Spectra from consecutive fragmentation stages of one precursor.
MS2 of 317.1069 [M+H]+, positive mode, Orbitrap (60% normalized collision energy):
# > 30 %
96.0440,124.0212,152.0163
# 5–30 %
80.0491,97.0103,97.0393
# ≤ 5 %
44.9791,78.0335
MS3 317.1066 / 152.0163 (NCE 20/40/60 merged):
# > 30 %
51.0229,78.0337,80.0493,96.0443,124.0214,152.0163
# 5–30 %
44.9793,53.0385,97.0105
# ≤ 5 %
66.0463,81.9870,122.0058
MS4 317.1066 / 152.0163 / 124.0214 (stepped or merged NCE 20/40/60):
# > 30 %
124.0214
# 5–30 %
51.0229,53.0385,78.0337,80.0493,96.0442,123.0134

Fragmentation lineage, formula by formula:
C15H17N4O2S+, minus C8H11N3O gives C7H6NOS+, minus CO gives C6H6NS+
Molecular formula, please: C15H16N4O2S
Structure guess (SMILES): CSc1ncccc1C(=O)N1CCC(Oc2ncccn2)C1
